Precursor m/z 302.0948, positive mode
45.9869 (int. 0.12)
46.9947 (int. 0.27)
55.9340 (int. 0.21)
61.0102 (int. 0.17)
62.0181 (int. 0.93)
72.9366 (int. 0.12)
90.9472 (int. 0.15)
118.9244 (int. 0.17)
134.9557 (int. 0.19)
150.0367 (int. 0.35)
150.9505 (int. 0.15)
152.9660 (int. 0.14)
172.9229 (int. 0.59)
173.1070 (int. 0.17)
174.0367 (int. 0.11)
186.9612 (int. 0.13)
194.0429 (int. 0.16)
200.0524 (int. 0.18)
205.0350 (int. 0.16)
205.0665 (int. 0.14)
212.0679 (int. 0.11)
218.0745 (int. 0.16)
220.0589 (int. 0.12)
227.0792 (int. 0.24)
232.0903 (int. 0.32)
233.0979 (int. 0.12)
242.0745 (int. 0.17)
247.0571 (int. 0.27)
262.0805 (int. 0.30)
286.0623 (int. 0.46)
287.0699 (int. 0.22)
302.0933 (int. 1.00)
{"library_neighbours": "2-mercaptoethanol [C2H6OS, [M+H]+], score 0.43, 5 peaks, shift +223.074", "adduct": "[M+H-H2O]+", "formula": "C15H17N3O3S", "instrument": "Orbitrap ID-X", "collision_energy": "NCE 60%"}
